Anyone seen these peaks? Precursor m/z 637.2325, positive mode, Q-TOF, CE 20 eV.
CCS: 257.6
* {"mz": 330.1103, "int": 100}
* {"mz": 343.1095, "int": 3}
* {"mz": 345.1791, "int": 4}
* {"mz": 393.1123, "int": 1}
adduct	[2M+Na]+
neutral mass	307.1208
formula	C19H17NO3
precursor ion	C38H34N2NaO6+
fragments	330.1103 C19H17NNaO3+
